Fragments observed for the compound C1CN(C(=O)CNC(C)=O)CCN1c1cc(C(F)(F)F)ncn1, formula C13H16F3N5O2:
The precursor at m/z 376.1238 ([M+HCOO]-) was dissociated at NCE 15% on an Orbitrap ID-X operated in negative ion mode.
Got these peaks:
44.9978 100
96.0088 39 C4H2NO2-
231.0863 4 C9H10F3N4-
330.1186 16 C13H15F3N5O2-
